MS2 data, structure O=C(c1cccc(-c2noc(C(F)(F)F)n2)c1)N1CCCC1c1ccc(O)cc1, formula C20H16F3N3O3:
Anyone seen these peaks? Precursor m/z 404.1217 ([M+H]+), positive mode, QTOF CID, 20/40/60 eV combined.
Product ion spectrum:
- high: 241.0232 [C10H4F3N2O2+]
- mid: 404.1230 [C20H17F3N3O3+] 310.0808 [C14H11F3N3O2+] 147.0810 144.0324 116.0374 [C7H4N2+] 107.0498 91.0549
- low: 258.0496 [C10H7F3N3O2+] 213.0278 [C9H4F3N2O+] 193.0217 165.0265 163.0309 132.0576 119.0861 90.0345
